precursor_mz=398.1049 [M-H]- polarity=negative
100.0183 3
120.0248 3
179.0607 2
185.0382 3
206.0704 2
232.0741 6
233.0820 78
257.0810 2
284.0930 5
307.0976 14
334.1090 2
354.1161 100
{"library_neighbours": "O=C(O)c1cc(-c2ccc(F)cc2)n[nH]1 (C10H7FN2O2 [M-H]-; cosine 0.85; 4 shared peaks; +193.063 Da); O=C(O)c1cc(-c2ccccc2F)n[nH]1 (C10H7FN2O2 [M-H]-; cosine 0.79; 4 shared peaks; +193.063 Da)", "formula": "C22H14FN5O2", "rdbe": "18", "smiles": "O=C(O)c1ccc(-c2cnc3ncc(Cc4ccc5ncccc5c4)n3n2)cc1F", "instrument": "Orbitrap ID-X", "collision_energy": "stepped or merged NCE 15/20/60"}
